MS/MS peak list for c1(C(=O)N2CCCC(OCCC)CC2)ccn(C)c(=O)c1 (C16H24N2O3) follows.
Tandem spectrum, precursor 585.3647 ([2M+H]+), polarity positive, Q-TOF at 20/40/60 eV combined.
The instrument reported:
strong, above 30% of base peak: 177.066 233.129 293.187
medium, 5-30%: 136.040
weak, below 5%: 165.066
Ion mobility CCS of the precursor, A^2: 241.3
